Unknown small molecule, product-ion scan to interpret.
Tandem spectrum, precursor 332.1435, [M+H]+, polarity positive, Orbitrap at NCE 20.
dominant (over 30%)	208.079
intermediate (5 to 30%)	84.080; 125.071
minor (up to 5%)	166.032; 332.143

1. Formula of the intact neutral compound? C17H21N3O2S
2. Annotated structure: Cc1cc(C)nc(OC2CCCN(C(=O)Cc3ccsc3)C2)n1
